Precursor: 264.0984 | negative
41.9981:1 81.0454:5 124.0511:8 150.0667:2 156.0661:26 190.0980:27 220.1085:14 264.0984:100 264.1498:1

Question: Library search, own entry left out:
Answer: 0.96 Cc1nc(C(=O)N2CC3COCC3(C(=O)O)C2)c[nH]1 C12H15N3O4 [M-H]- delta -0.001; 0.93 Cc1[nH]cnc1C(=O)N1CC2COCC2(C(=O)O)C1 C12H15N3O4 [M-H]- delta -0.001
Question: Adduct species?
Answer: [M-H]-
Question: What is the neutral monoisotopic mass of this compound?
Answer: 265.1063
Question: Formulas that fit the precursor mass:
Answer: C7H16ClN7O2 (+1.0 ppm), C12H15N3O4 (-2.2 ppm), C7H15F4N3O3 (+2.7 ppm), C12H18ClF2NO (+4.4 ppm); 7 CHNOPSFCl formulas within 5 ppm
Question: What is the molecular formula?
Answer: C12H15N3O4
Question: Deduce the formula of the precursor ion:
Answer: C12H14N3O4-
Question: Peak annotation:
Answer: 220.1085 C11H14N3O2-, 190.0980 C10H12N3O-, 156.0661 C7H10NO3-, 124.0511 C5H6N3O-, 81.0454 C4H5N2-
Question: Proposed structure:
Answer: Cc1[nH]ncc1C(=O)N1CC2COCC2(C(=O)O)C1
Question: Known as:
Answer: rac-(3aR,6aR)-5-(5-methyl-1H-pyrazole-4-carbonyl)-hexahydro-1H-furo[3,4-c]pyrrole-3a-carboxylic acid
Question: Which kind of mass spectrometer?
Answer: Orbitrap ID-X
Question: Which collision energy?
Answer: NCE 20%
